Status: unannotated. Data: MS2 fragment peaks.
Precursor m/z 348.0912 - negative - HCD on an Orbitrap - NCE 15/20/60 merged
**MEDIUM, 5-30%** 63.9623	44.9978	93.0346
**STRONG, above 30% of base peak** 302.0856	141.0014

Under [M+HCOO]-, neutral M equals 348.0912 - 44.9982 = 303.0930 Da.
Formula: C16H17NO3S, +0.3 ppm, RDBE 9 (one of 24 candidates at 5 ppm).
Fragment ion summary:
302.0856 C16H16NO3S-, loss of formic acid from the adduct (CH2O2)
141.0014 C6H5O2S-, loss of C11H13NO3
63.9623 O2S-, loss of C17H18NO3
Candidate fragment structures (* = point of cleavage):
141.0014 *S(=O)(=O)c1ccccc1
Result: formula C16H17NO3S, SMILES Cc1ccccc1NC(=O)CCS(=O)(=O)c1ccccc1
